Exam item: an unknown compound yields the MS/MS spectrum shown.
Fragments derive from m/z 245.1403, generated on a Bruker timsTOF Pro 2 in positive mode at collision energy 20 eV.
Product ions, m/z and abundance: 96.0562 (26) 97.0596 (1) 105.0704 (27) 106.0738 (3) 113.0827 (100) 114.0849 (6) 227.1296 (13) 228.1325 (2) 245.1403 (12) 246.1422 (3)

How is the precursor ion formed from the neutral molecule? [M+H]+. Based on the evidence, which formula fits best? C13H16N4O. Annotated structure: Cc1cccc(CC(=O)NCc2n[nH]c(C)n2)c1.
